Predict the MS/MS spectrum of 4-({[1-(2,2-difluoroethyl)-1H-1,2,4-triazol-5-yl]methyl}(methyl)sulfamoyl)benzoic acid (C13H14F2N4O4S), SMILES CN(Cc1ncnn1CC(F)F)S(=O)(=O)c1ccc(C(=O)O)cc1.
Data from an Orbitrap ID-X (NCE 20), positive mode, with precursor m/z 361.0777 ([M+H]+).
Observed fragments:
> 361.0776 1.000 <C13H15F2N4O4S+>
> 318.0358 0.183
> 228.0327 0.404 <C9H10NO4S+>
> 198.0220 0.104 <C8H8NO3S+>
> 184.9904 0.224 <C7H5O4S+>
> 175.0792 0.050 <C6H9F2N4+>
> 164.0630 0.513
> 149.0346 0.024
> 147.0605 0.021
> 146.0525 0.034 <C5H6F2N3+>
